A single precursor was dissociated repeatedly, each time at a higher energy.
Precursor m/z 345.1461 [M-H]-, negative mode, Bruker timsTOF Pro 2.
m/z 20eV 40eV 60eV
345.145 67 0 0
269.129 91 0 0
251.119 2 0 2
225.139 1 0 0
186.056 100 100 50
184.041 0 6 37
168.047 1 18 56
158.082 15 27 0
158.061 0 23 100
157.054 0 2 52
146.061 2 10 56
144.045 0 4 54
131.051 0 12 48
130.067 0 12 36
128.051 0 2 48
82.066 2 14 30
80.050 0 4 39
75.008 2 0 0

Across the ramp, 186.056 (C11H8NO2-) is the base peak at the low end and 158.061 (C10H8NO-) at the high end.
{"fragments": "269.129 C16H17N2O2-; 186.056 C11H8NO2-; 184.041 C11H6NO2-; 168.047 C11H6NO-; 158.082 C7H12NO3-; 158.061 C10H8NO-; 157.054 C10H7NO-; 146.061 C9H8NO-", "formula": "C18H22N2O5", "smiles": "O(C)CC1(C(=O)O)CCCN1C(=O)CN1C(=O)CCc2ccccc21"}
